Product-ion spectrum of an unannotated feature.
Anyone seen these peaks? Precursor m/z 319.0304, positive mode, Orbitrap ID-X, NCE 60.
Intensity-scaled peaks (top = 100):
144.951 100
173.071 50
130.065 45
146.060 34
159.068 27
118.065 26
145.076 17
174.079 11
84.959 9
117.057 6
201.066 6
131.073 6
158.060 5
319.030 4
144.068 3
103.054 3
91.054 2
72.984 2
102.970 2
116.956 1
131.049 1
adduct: [M+H]+
neutral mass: 318.0230
fragments: 173.071 C10H9N2O+; 146.060 C9H8NO+; 144.951 C5H2ClOS+; 130.065 C9H8N+; 118.065 C8H8N+
formula: C15H11ClN2O2S
rdbe: 11
smiles: O=C(NCc1ccnc(-c2ccco2)c1)c1ccc(Cl)s1
